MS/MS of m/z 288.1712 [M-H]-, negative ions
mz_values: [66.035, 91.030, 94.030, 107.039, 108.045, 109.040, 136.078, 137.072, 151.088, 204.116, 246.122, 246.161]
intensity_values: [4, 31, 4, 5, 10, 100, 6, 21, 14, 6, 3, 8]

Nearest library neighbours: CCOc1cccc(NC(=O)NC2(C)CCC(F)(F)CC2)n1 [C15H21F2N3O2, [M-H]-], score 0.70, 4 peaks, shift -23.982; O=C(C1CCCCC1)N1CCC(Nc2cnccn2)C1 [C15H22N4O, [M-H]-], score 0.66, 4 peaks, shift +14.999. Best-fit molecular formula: C16H23N3O2. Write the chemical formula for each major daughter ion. 137.072 C7H9N2O-, 109.040 C5H5N2O-, 91.030 C5H3N2-. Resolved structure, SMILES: CC(C)n1cccc1C(=O)NC12CCCCC1NC(=O)C2. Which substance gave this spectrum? rac-N-[(3aR,7aS)-2-oxo-octahydro-1H-indol-3a-yl]-1-(propan-2-yl)-1H-pyrrole-2-carboxamide. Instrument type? Bruker timsTOF Pro 2. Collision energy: 40 eV. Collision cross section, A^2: 172.2.
